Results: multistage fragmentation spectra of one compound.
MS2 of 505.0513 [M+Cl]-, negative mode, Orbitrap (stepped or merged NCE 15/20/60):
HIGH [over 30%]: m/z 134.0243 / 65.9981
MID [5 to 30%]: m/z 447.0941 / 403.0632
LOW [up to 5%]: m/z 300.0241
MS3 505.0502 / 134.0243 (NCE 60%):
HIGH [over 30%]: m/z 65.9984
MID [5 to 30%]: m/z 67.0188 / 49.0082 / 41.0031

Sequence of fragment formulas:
C20H12ClF6N4O3-, minus C13H8ClF6N3O gives C7H4NO2-
What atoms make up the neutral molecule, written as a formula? C20H12F6N4O3
SMILES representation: c1(-c2cc(C(=O)Nc3cnn(Cc4ccc(C(F)(F)F)cc4C(F)(F)F)c3)no2)ccco1
Compound: Ceapin-A7
